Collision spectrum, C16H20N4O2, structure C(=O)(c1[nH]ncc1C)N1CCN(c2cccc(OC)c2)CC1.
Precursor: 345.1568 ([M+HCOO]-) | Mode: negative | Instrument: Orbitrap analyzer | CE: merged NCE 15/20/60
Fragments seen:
+++, above 30% of base peak: [299.1513]
++, 5-30%: [41.9981,44.9977,80.0500,160.0762]
+, below 5%: [81.0453,107.0377,145.0527,187.0867,191.0822]
